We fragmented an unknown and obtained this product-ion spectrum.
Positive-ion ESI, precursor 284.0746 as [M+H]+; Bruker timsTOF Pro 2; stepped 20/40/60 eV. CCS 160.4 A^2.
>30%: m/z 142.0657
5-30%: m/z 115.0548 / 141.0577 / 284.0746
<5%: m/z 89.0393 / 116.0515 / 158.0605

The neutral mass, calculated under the [M+H]+ assumption, is 284.0746 - 1.0073 = 283.0673 Da.
Accurate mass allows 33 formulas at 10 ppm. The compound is C16H13NO2S (+2.2 ppm, 11 rings plus double bonds).
Interpreting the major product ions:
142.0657 C10H8N+, loss of C6H6O2S
141.0577 C10H7N+, loss of C6H7O2S
Give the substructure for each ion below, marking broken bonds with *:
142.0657 *Cc1cccc2cccnc12
141.0577 *Cc1cccc2cccnc12
Formula C16H13NO2S - structure O=S(=O)(Cc1cccc2cccnc12)c1ccccc1.
